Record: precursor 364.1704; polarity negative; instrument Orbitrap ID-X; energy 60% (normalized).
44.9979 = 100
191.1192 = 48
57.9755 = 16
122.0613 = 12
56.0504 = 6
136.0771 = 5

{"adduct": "[M+HCOO]-", "neutral_mass": "319.1718", "formula": "C17H25N3OS", "fragments": "191.1192 C11H15N2O-, 136.0771 C8H10NO-, 122.0613 C7H8NO-, 57.9755 CNS-, 56.0504 C3H6N-", "rdbe": "7", "groups": "methoxy; aniline nitrogen; benzene ring; piperazine", "smiles": "COc1cccc(N2CCN(C(=S)NC3CCCC3)CC2)c1"}
